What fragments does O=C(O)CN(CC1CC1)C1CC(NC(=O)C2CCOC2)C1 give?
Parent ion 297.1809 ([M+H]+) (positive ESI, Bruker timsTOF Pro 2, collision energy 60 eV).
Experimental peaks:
Dominant [above 30% of base peak]:
70.0659
Intermediate [5-30%]:
68.0509; 69.0353; 71.0497; 80.0500; 82.0659; 90.0484; 93.0330; 99.0448
Ion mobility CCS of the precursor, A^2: 176.5
